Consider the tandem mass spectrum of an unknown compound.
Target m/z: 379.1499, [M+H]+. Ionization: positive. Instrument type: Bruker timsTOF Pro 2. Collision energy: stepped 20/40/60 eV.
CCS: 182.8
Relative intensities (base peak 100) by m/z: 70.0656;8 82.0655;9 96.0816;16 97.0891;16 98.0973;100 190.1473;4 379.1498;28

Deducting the [M+H]+ adduct from the precursor gives 379.1499 - 1.0073 = 378.1426 Da.
10 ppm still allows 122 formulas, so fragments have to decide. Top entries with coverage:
C18H22N2O7 -0.2 ppm, 100%
C14H27ClN6S2 -0.2 ppm, 100%
C14H18F4N6O2 -0.3 ppm, 100%
C19H21ClF2N4 +0.9 ppm, 100%
C19H23FN2O3S +3.4 ppm, 100%
Product-ion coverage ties C19H23FN2O3S with C18H22N2O7; formula assigned as C19H23FN2O3S (+3.4 ppm, RDBE 9).
Consistent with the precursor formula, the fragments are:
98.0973 C6H12N+, loss of C13H12FNO3S
97.0891 C6H11N+, loss of C13H13FNO3S
96.0816 C6H10N+, loss of C13H14FNO3S
82.0655 C5H8N+, loss of C14H16FNO3S
70.0656 C4H8N+, loss of C15H16FNO3S
These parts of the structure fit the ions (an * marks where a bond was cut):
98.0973 *C1CCN(C)CC1
97.0891 *C1CCN(C)CC1
96.0816 *C1CCN(C)CC1
82.0655 *C1CCN(*)CC1
Result: 3-fluoro-4-methoxy-N-(1-methylpiperidin-4-yl)-N-phenylbenzene-1-sulfonamide | C19H23FN2O3S | C1CN(C)CCC1N(c1ccccc1)S(=O)(=O)c1ccc(OC)c(F)c1
